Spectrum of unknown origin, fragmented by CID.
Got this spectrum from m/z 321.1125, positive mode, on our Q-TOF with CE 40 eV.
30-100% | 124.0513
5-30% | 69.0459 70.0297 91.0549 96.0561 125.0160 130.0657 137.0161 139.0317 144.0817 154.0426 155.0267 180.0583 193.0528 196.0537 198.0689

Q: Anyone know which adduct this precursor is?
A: [M+H]+
Q: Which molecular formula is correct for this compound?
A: C15H17ClN4O2
Q: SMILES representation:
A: Cn1ncc(N)c1C(=O)N1CCOC(c2ccccc2Cl)C1
Q: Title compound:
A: 5-[2-(2-chlorophenyl)morpholine-4-carbonyl]-1-methyl-1H-pyrazol-4-amine
